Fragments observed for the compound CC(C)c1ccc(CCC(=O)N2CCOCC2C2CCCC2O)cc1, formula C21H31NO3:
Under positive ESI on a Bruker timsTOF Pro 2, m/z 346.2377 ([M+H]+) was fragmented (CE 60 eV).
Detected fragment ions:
86.0609 (531), 91.0548 (344), 105.0709 (999), 117.0708 (159), 118.0779 (149), 133.0658 (794), 133.1023 (766), 154.1236 (317)
